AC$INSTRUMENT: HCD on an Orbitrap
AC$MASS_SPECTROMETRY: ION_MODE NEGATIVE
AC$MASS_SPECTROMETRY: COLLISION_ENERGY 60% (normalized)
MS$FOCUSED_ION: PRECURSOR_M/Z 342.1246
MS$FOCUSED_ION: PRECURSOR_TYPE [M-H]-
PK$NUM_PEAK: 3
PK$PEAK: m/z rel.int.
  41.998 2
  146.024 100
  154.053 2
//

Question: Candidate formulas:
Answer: C21H17N3O2 (-0.6 ppm), C16H18ClN7 (+1.9 ppm), C15H22ClF4NO (-2.1 ppm), C12H23ClFN3O5 (+2.5 ppm), C14H17N9S (-2.6 ppm); 30 CHNOPSFCl formulas within 5 ppm
Question: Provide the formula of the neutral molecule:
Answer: C21H17N3O2
Question: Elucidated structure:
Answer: N#Cc1ccc2[nH]cc(CCCCN3C(=O)c4ccccc4C3=O)c2c1
